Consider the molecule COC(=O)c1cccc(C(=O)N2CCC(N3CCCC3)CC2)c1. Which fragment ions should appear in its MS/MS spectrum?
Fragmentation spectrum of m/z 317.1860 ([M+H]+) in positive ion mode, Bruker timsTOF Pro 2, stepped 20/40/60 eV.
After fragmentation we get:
s [>30%] | 317.187 163.040 135.045
m [5-30%] | 246.113 120.021 103.018 77.039 75.023
w [<5%] | 153.139 119.013 107.049 84.081
CCS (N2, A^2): 175.4
